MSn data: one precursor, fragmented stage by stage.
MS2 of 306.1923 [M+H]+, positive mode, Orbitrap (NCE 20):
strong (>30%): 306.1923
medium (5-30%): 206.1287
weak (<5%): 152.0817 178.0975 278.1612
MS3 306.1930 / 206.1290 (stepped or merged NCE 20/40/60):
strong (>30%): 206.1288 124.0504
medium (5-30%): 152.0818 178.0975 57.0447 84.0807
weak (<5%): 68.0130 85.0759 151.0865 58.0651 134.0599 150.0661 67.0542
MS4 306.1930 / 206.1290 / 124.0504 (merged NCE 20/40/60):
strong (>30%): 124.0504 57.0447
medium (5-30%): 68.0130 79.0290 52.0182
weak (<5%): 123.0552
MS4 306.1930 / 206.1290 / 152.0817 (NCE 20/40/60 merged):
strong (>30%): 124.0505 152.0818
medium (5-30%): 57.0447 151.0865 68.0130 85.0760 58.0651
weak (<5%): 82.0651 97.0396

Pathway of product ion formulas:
C15H24N5O2+, minus C4H8N2O gives C11H16N3O+, minus C6H10 gives C5H6N3O+
C15H24N5O2+, minus C4H8N2O gives C11H16N3O+, minus C4H6 gives C7H10N3O+
What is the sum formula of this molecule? C15H23N5O2. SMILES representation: C1CN(c2cc(OCC)ncn2)CCC1N1CCCNC1=O.
